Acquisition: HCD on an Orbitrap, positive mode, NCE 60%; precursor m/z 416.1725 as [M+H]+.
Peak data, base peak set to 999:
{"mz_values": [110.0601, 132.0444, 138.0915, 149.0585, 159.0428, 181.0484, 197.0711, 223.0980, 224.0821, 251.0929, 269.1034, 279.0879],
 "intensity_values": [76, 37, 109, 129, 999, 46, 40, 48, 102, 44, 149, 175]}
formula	C23H21N5O3
smiles	CCOc1ccc(NC(=O)Cc2nnc3ccc(C(=O)Nc4ccccc4)cn23)cc1
name	3-{[(4-ETHOXYPHENYL)CARBAMOYL]METHYL}-N-PHENYL-[1,2,4]TRIAZOLO[4,3-A]PYRIDINE-6-CARBOXAMIDE
